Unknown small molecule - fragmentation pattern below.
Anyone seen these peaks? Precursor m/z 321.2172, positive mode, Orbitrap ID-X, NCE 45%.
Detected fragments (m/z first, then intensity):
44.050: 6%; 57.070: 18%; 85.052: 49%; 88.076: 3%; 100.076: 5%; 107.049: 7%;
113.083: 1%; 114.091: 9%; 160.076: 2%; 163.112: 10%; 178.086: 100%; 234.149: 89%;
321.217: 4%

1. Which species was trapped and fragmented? [M+H]+
2. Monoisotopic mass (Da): 320.2100
3. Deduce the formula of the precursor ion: C18H29N2O3+
4. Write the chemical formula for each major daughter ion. 234.149 C14H20NO2+; 178.086 C10H12NO2+; 85.052 C4H7NO+
5. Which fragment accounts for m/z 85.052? C4H7NO+
6. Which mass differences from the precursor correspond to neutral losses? C4H9NO (morpholine) to 234.149
7. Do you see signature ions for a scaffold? 100.076 = methylene-morpholinium; 57.070 = butyl cation
8. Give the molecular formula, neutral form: C18H28N2O3
9. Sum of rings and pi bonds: 6
10. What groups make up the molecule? amide; tertiary amine; benzene ring; morpholine
11. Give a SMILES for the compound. CC(C)(C)c1ccc(OCC(=O)NCCN2CCOCC2)cc1
12. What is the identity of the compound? 2-(4-tert-butylphenoxy)-N-[2-(4-morpholinyl)ethyl]acetamide
